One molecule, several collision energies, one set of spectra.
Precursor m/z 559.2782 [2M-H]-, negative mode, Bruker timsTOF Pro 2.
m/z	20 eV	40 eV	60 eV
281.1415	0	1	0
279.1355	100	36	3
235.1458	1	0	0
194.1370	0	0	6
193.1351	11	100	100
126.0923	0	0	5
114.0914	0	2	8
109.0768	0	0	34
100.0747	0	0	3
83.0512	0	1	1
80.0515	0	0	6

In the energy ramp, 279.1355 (C14H19N2O4-) starts as the base peak and 193.1351 (C11H17N2O-) ends as it.
- Which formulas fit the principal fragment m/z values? 279.1355 C14H19N2O4-; 193.1351 C11H17N2O-
- Identify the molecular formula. C14H20N2O4
- Give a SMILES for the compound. CCCCC(=O)N1CCC(c2cc(C(=O)O)on2)CC1
- Can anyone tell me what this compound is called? 3-(1-pentanoylpiperidin-4-yl)-1,2-oxazole-5-carboxylic acid
